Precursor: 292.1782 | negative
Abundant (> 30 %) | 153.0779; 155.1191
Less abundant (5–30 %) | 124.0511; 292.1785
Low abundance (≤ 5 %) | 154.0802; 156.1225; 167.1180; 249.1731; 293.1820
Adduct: [M-H]-
Neutral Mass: 293.1852
Formula: C14H23N5O2
Fragments: 155.1191 C8H15N2O-, 153.0779 C6H9N4O-, 124.0511 C5H6N3O-
Rdbe: 6
Smiles: CC1CCC(NC(=O)NCc2n[nH]c(=O)n2C2CC2)CC1
Instrument: Bruker timsTOF Pro 2
Collision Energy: 20 eV
Ccs: 176.9
